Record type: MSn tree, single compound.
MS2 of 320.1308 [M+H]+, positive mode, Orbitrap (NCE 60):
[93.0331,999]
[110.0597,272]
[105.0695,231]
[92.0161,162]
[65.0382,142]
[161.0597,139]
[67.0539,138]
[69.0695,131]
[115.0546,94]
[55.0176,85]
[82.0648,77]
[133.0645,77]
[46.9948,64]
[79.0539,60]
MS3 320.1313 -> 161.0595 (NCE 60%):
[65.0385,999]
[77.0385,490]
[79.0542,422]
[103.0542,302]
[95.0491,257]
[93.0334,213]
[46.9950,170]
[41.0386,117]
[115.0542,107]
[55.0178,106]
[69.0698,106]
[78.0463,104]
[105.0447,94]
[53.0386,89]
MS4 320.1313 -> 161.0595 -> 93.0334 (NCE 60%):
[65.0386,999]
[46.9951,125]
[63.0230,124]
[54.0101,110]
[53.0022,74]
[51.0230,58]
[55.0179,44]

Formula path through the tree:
C17H22NO3S+ -(C7H13NOS)-> C10H9O2+ -(C4H4O)-> C6H5O+
FORMULA: C17H21NO3S
SMILES: C1CCCC1SCC(=O)NCC(c1ccco1)c1ccco1
